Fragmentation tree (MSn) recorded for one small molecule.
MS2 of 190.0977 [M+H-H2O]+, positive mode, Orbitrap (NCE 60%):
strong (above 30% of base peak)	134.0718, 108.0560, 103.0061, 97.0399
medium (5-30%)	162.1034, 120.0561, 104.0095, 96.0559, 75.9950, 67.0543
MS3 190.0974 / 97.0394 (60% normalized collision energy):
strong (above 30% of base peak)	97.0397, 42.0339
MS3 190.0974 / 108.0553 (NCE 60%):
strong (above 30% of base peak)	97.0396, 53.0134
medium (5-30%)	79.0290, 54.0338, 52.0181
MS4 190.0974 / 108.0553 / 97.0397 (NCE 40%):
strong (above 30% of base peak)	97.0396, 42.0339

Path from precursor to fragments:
C10H12N3O+, minus C5H6O gives C5H6N3+
What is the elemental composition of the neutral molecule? C10H13N3O2
Which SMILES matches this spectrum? C1C(C(=O)O)CCCN1c1ncccn1
